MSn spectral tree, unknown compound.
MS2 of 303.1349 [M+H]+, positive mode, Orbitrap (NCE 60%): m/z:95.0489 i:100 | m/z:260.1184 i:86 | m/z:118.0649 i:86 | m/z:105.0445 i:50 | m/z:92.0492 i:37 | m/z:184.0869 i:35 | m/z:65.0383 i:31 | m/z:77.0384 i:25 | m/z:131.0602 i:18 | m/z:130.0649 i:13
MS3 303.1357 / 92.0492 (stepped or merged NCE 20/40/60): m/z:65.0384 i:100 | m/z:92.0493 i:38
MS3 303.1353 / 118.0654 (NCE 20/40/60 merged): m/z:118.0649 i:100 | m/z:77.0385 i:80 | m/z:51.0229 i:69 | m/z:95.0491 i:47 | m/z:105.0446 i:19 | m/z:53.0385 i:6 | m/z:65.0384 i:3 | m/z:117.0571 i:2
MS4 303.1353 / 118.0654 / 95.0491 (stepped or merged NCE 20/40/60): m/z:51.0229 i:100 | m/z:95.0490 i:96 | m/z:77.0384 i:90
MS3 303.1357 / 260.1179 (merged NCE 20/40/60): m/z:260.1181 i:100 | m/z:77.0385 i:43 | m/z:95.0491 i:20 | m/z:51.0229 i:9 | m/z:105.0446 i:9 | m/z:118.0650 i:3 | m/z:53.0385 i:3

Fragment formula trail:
C17H15N6+, minus HN3 gives C17H14N3+
Q: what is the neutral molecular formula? C17H14N6. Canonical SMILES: Cc1c(-c2nnnn2-c2ccccc2)cnn1-c1ccccc1.
